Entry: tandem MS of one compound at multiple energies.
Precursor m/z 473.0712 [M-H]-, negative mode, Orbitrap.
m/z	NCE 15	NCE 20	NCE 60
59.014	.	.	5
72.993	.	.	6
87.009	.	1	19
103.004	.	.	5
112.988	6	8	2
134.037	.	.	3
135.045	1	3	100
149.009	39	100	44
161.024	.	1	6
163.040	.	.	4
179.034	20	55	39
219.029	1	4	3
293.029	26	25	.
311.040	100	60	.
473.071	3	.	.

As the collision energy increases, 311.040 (C13H11O9-) gives way to 135.045 (C8H7O2-) as the dominant ion.
{"fragments": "311.040 C13H11O9-; 293.029 C13H9O8-; 179.034 C9H7O4-; 149.009 C4H5O6-; 135.045 C8H7O2-; 87.009 C3H3O3-", "formula": "C22H18O12", "np_class": "Shikimates and Phenylpropanoids > Phenylpropanoids (C6-C3) > Cinnamic acids and derivatives", "smiles": "O=C(C=Cc1ccc(O)c(O)c1)OC(C(=O)O)C(OC(=O)C=Cc1ccc(O)c(O)c1)C(=O)O", "name": "Chicoric acid"}
